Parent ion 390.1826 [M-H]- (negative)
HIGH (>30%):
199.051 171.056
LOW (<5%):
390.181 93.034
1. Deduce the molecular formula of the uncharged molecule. C23H25N3O3
2. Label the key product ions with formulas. 199.051 C11H7N2O2-, 171.056 C10H7N2O-
3. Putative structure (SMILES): c1cccc2nc(CCC(=O)N3CCC(COc4ccccc4)CC3)[nH]c(=O)c12
4. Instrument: Bruker timsTOF Pro 2
5. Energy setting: 40 eV
6. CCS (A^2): 195.3
